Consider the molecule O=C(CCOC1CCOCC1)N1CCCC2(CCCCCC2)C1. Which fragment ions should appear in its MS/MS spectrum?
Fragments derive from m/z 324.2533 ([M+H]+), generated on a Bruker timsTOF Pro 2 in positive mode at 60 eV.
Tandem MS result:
79.055: 0.11 <C6H7+> | 81.071: 0.40 <C6H9+> | 83.087: 0.19 <C6H11+> | 93.071: 0.13 <C7H9+> | 95.087: 1.00 <C7H11+> | 97.102: 0.09 <C7H13+> | 107.086: 0.10 <C8H11+> | 109.102: 0.62 <C8H13+> | 166.160: 0.28 <C11H20N+> | 168.176: 0.60 <C11H22N+> | 194.155: 0.44 <C12H20NO+> | 222.186: 0.78 <C14H24NO+>
Ion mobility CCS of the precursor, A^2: 185.6
